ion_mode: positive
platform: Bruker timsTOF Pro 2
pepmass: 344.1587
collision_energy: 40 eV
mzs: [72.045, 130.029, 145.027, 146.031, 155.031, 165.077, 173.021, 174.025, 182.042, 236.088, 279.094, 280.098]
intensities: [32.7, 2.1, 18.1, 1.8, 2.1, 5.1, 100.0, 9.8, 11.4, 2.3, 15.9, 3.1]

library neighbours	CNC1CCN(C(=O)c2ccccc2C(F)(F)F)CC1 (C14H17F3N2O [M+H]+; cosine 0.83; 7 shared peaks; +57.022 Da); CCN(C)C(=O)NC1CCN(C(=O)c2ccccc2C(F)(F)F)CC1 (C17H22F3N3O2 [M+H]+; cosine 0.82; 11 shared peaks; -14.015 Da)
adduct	[M+H]+
neutral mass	343.1508
candidate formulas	C16H20F3N3O2 (+1.9 ppm), C13H22ClN7O2 (-2.7 ppm), C14H25N5OS2 (+4.0 ppm), C15H26N3O2PS (+9.0 ppm); 52 CHNOPSFCl formulas within 10 ppm
formula	C16H20F3N3O2
smiles	CN(C)C(=O)NC1CCN(C(=O)c2ccccc2C(F)(F)F)CC1
